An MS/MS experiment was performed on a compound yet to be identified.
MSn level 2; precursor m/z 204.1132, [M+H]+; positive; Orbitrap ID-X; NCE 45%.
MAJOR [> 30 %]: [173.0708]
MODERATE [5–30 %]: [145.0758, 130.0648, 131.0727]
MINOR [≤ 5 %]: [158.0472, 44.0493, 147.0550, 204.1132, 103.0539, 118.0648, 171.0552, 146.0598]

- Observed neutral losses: CH5N (methylamine) to 173.0708
- State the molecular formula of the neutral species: C11H13N3O
- Best-matching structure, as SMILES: n12c(=O)[nH]c3cccc(c31)CC(NC)C2
- Substance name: Sumanirole
